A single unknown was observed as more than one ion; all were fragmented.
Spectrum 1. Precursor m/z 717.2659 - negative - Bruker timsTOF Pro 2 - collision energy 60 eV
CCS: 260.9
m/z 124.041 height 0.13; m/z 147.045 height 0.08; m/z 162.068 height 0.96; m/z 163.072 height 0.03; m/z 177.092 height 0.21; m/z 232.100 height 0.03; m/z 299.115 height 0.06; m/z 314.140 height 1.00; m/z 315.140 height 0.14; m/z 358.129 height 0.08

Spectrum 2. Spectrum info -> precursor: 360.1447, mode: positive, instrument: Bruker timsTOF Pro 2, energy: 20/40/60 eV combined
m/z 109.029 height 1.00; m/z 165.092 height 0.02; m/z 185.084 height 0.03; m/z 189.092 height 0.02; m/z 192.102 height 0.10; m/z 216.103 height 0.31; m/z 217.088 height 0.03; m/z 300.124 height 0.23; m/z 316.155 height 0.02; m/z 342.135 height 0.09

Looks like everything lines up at 359.1366 from 717.2659 as [2M-H]-, 359.1374 from 360.1447 as [M+H]+ neutral.
{"formula": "C19H21NO6", "fragments": "from the [2M-H]- precursor, 358.129 C19H20NO6-; 314.140 C18H20NO4-; 177.092 C11H13O2-; 162.068 C10H10O2-; 124.041 C6H6NO2-", "smiles": "O(C)c1cc2c(cc1OC)CCN(C(=O)c1ccoc1C)C2CC(=O)O"}
